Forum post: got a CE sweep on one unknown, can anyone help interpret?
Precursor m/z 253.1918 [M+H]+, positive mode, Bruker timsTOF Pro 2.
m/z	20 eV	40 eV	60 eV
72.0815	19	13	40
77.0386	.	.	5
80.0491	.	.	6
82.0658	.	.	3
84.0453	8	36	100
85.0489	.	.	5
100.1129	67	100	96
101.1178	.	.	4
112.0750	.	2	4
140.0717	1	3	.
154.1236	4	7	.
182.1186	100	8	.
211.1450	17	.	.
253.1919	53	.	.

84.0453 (C4H6NO+) becomes the base peak at high energy, while 182.1186 (C10H16NO2+) holds that role at low energy.
Q: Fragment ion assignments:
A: 211.1450 C11H19N2O2+, 182.1186 C10H16NO2+, 100.1129 C6H14N+, 84.0453 C4H6NO+, 72.0815 C4H10N+
Q: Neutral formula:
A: C14H24N2O2
Q: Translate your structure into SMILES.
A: O=C1CC(C(=O)N(CCC)C2CC2)CN1C(C)C
